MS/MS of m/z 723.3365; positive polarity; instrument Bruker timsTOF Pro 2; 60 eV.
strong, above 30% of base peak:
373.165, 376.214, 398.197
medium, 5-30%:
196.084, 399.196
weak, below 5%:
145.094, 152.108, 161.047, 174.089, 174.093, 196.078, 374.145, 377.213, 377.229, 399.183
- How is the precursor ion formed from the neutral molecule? [2M+Na]+
- Which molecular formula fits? C20H22N4O2
- Identify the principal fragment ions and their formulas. 373.165 C20H22N4NaO2+; 196.084 C10H11N3Na+; 174.089 C9H13NNaO+
- Compound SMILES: c1(OC)cccc(CCNC(=O)Nc2nn(C)cc2-c2ccccc2)c1
- Compound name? 1-[2-(3-methoxyphenyl)ethyl]-3-(1-methyl-4-phenyl-1H-pyrazol-3-yl)urea
